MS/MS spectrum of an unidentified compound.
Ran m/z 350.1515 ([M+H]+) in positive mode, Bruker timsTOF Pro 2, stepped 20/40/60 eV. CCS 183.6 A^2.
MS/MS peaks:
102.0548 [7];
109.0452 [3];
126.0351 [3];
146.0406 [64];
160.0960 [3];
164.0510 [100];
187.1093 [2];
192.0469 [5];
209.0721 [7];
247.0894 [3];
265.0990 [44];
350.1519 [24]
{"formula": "C17H20FN3O4", "smiles": "CC(C)NC(=O)OC1CN(C(=O)C2CC(=O)Nc3cc(F)ccc32)C1"}
